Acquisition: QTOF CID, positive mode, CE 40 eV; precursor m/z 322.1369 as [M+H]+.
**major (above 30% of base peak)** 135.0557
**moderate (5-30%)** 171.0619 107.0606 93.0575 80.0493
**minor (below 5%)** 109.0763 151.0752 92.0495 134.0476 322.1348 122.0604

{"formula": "C16H17F2N3O2", "fragments": "171.0619 C9H9F2O+, 135.0557 C7H7N2O+, 109.0763 C6H9N2+, 107.0606 C6H7N2+, 93.0575 C6H7N+, 80.0493 C5H6N+", "name": "3-{[3-(2,2-difluoroethoxy)phenyl]methyl}-1-[(pyridin-4-yl)methyl]urea", "smiles": "O=C(NCc1ccncc1)NCc1cccc(OCC(F)F)c1"}
